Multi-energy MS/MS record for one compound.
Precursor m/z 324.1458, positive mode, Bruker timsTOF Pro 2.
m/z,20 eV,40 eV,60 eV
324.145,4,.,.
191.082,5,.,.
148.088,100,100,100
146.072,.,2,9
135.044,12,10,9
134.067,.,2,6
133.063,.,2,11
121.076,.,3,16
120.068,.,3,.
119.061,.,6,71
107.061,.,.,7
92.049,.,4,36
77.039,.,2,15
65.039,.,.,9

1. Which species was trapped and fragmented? [M+H]+
2. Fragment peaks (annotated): 148.088 C8H10N3+; 121.076 C7H9N2+; 119.061 C7H7N2+; 92.049 C6H6N+; 77.039 C6H5+
3. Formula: C17H17N5O2
4. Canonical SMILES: COc1ccc(-c2nc(CN3CCc4cncnc4C3)no2)cc1
